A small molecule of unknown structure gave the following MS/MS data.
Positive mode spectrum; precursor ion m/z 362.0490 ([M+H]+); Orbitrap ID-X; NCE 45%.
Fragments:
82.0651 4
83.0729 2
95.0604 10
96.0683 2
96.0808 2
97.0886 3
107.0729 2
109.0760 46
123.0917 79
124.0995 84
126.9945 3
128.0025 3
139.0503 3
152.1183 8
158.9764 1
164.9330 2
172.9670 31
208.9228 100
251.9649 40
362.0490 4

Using [M+H]+, the arithmetic 362.0490 - 1.0073 gives 361.0417 Da for M.
Got 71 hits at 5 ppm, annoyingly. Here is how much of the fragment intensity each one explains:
C13H17ClN3O3PS +0.1 ppm, 100%
C14H17Cl2N3O2S -0.4 ppm, 100%
C12H11Cl2F2N7 -1.1 ppm, 72%
C9H14ClF2N5O4S -1.6 ppm, 100%
Fragment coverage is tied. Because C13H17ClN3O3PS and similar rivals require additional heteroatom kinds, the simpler C14H17Cl2N3O2S is chosen (-0.4 ppm; RDBE 7).
Formulas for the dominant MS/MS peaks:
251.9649 C8H8Cl2NO2S+, loss of C6H10N2
208.9228 C6H3Cl2O2S+, loss of C8H15N3
124.0995 C7H12N2+, loss of C7H6Cl2NO2S
123.0917 C7H11N2+, loss of C7H7Cl2NO2S
109.0760 C6H9N2+, loss of C8H9Cl2NO2S
Substructure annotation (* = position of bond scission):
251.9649 *CN(C)S(=O)(=O)c1cc(Cl)ccc1Cl
208.9228 *S(=O)(=O)c1cc(Cl)ccc1Cl
124.0995 *Cc1cnn(CC)c1C
123.0917 *Cc1cnn(CC)c1C
Structure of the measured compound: 2,5-dichloro-N-[(1-ethyl-5-methyl-1H-pyrazol-4-yl)methyl]-N-methylbenzenesulfonamide, C14H17Cl2N3O2S, CCn1ncc(CN(C)S(=O)(=O)c2cc(Cl)ccc2Cl)c1C.
